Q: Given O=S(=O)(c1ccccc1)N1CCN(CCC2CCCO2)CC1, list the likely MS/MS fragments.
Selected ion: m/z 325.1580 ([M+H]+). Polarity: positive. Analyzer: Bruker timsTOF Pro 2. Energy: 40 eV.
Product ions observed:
mz: 85.076, 86.084, 97.076, 99.092, 142.123, 183.149, 239.086, 325.159
int: 4, 2, 26, 42, 4, 2, 100, 7
ion: C4H9N2+, C4H10N2+, C5H9N2+, C5H11N2+, C8H16NO+, C10H19N2O+, C11H15N2O2S+, C16H25N2O3S+
